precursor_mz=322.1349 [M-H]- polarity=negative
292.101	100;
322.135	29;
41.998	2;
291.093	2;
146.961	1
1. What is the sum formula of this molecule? C19H18FN3O
2. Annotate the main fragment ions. 292.101 C18H13FN2O-
3. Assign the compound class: Organoheterocyclic compounds > Indoles and derivatives > Indoles
4. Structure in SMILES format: c12cc(F)cc3c1c(c(-c1ccc(CNC)cc1)[nH]2)CCNC3=O
5. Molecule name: Rucaparib
6. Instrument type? Orbitrap ID-X
7. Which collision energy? NCE 45
